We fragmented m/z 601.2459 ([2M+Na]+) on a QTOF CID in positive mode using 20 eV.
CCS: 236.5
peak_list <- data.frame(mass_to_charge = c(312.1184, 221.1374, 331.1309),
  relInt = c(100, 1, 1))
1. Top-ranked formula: C14H18F3NO2
2. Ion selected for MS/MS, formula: C28H36F6N2NaO4+
